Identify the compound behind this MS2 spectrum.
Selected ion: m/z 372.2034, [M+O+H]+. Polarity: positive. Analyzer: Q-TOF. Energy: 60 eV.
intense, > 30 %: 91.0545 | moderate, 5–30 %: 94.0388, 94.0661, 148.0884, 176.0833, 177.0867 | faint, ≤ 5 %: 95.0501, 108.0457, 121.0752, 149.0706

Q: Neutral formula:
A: C19H25N5O2
Q: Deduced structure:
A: CNC(=O)Cn1cc(NC(=O)C2CN(Cc3ccccc3)CC2C)cn1
